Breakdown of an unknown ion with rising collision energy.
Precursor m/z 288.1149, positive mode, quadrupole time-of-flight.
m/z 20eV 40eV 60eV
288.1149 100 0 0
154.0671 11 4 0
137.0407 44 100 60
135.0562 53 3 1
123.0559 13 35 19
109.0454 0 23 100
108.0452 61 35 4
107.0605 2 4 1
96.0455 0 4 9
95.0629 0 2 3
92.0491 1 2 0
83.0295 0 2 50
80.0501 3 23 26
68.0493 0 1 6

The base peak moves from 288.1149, C15H15FN3O2+, at the lowest energy to 109.0454, C7H6F+, at the highest.
Q: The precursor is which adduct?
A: [M+H]+
Q: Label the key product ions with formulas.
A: 154.0671 C8H9FNO+; 137.0407 C8H6FO+; 109.0454 C7H6F+
Q: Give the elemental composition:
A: C15H14FN3O2
Q: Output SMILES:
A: C1Cc2nc[nH]c(=O)c2CN1C(=O)c1cc(C)ccc1F
